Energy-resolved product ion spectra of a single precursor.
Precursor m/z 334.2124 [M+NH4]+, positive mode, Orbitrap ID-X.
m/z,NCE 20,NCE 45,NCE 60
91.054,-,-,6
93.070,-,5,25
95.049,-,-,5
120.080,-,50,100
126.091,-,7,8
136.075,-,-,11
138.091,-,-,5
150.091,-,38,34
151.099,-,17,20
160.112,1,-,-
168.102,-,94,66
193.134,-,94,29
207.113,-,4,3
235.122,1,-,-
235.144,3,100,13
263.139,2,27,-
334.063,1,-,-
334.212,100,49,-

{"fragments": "263.139 C14H19N2O3+, 235.144 C13H19N2O2+, 151.099 C9H13NO+, 150.091 C9H12NO+, 136.075 C8H10NO+, 120.080 C8H10N+, 93.070 C7H9+", "formula": "C18H24N2O3", "smiles": "COc1cc2c(cc1OC)CN(C1CCN(C3CC3)C1=O)CC2"}
